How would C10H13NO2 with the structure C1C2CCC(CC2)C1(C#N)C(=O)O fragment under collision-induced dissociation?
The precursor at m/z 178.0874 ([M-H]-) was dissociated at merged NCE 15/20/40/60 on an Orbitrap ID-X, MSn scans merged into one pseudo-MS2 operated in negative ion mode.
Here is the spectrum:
MAJOR, over 30%: 41.998 134.097 | MODERATE, 5 to 30%: 120.045 178.087 | MINOR, up to 5%: 66.035 78.035 150.092
